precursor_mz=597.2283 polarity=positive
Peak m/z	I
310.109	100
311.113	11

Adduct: [2M+Na]+
Proposed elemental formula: C13H21NO4S
MS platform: Bruker timsTOF Pro 2
Collision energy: 40 eV
CCS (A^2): 223.2
